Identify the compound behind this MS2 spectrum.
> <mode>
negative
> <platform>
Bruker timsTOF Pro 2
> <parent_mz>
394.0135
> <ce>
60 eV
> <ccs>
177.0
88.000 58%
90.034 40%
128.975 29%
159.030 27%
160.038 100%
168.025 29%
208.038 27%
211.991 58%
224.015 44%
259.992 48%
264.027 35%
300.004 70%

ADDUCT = [M-H]-
FORMULA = C15H13ClF3NO4S
RDBE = 8
GROUPS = methoxy, aniline nitrogen, sulfonamide, benzene ring, trifluoromethyl, aryl chloride
SMILES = COc1cc(S(=O)(=O)Nc2ccccc2C(F)(F)F)c(OC)cc1Cl
